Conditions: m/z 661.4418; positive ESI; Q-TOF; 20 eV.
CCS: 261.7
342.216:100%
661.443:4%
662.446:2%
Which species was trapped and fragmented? [2M+Na]+. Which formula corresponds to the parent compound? C18H29N3O2. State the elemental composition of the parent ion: C36H58N6NaO4+.
